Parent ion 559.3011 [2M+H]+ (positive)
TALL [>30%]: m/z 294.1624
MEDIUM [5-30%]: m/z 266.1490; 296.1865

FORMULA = C15H21NO4
INSTRUMENT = Bruker timsTOF Pro 2
COLLISION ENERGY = 20 eV
CCS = 237.1
